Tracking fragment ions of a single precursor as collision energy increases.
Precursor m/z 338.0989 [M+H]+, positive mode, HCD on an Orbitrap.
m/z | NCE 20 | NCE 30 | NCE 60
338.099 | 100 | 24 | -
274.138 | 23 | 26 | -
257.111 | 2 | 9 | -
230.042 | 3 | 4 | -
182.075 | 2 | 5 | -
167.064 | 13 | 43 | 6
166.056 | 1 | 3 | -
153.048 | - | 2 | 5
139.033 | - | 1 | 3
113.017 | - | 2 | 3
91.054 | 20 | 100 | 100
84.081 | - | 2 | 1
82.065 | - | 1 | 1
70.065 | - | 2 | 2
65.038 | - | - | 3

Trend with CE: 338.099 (C15H20N3O2S2+) dominant early, 91.054 (C7H7+) dominant late.
{"fragments": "167.064 C8H11N2S+, 91.054 C7H7+", "formula": "C15H19N3O2S2", "smiles": "C1CCN(c2nccs2)C1CNS(=O)(=O)Cc1ccccc1"}
